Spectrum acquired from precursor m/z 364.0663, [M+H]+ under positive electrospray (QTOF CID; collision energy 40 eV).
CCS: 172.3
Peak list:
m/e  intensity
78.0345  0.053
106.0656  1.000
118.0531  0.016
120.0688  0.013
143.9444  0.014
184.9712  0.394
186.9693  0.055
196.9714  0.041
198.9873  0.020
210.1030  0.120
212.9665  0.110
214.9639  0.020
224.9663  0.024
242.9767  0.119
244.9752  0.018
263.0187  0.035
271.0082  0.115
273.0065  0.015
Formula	C16H18BrN3O2
Groups	ester; aniline nitrogen; pyridine; aryl bromide
Smiles	CCOC(=O)c1nc(N(C)CCc2ccccn2)ccc1Br
